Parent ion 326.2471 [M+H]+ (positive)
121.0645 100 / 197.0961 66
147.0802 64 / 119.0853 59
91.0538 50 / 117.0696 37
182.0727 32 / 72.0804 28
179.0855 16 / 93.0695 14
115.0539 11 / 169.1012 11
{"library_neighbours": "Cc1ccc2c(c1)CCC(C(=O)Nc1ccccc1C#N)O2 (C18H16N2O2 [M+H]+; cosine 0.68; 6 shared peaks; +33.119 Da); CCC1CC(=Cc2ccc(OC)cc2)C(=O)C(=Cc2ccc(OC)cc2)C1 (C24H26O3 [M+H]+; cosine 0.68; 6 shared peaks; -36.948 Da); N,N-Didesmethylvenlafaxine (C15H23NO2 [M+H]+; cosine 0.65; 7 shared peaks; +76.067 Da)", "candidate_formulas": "C12H29F2N7O (-1.0 ppm), C17H31F4N (+1.7 ppm), C22H31NO (-2.3 ppm), C15H28FN7 (+2.5 ppm), C14H33ClFN5 (-3.2 ppm)", "formula": "C22H31NO", "diagnostic_ions": "91.0538 = benzyl/tropylium", "class": "Benzenoids > Benzene and substituted derivatives > Diphenylmethanes", "name": "tolterodine", "smiles": "Cc1ccc(O)c(C(CCN(C(C)C)C(C)C)c2ccccc2)c1", "instrument": "Orbitrap ID-X", "collision_energy": "60% (normalized)"}
